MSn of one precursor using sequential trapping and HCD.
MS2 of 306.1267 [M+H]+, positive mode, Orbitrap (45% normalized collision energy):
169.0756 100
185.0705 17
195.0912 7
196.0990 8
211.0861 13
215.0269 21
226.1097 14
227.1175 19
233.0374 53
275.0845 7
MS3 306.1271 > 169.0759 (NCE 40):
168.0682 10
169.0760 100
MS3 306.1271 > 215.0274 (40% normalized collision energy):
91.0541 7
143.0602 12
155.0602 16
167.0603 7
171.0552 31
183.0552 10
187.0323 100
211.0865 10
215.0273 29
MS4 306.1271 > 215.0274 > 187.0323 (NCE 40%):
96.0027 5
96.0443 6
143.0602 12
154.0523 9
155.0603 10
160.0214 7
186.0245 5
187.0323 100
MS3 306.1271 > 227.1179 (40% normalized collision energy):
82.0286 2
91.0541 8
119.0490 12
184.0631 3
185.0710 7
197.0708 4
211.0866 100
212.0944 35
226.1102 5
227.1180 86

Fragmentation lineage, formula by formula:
C15H20N3O2S+ -(C4H11NO2S)-> C11H9N2+
C15H20N3O2S+ -(C4H13NO)-> C11H7N2OS+ -(CO)-> C10H7N2S+
Formula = C15H19N3O2S
Class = Organoheterocyclic compounds > Pyridines and derivatives > Pyridinesulfonamides
Smiles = CC(C)c1cccc(Nc2ncccc2S(=O)(=O)NC)c1
